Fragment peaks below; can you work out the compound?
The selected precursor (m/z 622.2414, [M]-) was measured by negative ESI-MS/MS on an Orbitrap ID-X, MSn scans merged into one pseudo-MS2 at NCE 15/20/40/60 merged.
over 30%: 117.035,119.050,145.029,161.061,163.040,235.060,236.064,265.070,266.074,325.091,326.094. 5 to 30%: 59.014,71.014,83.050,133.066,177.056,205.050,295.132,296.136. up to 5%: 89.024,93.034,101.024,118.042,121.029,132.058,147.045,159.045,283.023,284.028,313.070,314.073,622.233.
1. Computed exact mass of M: 622.2414
2. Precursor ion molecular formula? C34H38O11-
3. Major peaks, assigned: 265.070 C13H13O6-, 235.060 C12H11O5-, 163.040 C9H7O3-, 145.029 C9H5O2-, 119.050 C8H7O-
4. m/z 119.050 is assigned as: C8H7O-
5. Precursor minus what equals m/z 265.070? C21H25O5
6. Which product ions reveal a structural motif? 163.040 = coumarate; 59.014 = acetate or sugar cross-ring ion
7. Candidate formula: C34H38O11
8. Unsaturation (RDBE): 16
9. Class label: Linear diarylheptanoids
10. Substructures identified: ester, ketone, phenol, alcohol, glycoside, benzene ring
11. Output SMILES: O=C(CCc1ccc(O)cc1)CC(CCc1ccc(O)cc1)OC1OC(COC(=O)C=Cc2ccc(O)cc2)C(O)C(O)C1O
